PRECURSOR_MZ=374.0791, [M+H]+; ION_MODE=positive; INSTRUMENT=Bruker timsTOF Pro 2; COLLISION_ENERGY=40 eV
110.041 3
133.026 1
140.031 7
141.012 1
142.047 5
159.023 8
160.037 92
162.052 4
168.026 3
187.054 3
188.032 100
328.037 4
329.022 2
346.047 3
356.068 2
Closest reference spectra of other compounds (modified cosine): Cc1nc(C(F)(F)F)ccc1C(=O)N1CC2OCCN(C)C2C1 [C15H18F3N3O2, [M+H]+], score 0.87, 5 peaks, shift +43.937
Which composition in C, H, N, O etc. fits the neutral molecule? C15H14F3N3O3S
Which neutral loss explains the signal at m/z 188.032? C7H10N2O2S
Compound: ethyl 4-methyl-2-[2-methyl-6-(trifluoromethyl)pyridine-3-amido]-1,3-thiazole-5-carboxylate
Structure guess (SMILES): Cc1nc(NC(=O)c2ccc(C(F)(F)F)nc2C)sc1C(=O)OCC
